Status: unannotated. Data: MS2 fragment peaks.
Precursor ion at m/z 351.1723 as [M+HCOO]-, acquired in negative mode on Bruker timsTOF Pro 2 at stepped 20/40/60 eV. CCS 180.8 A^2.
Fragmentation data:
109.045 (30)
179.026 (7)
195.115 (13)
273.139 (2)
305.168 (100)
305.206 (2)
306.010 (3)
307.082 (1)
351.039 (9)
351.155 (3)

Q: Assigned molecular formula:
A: C17H23FN2O2
Q: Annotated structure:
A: O=C(Cc1cccc(F)c1)NC1CCCC1N1CCC(O)C1
